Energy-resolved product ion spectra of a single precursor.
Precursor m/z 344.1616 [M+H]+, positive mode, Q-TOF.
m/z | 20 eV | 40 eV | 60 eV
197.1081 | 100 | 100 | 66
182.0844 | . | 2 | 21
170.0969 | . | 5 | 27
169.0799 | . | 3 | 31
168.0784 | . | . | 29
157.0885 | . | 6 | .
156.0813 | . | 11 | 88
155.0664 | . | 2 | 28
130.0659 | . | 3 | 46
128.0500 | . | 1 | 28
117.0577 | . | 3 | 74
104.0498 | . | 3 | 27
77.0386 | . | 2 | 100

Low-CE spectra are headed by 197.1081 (C13H13N2+); high-CE spectra are headed by 77.0386 (C6H5+).
What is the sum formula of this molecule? C18H21N3O4
Translate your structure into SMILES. COC(=O)N(C)CC(=O)OCc1nn(-c2ccccc2)c2c1CCC2
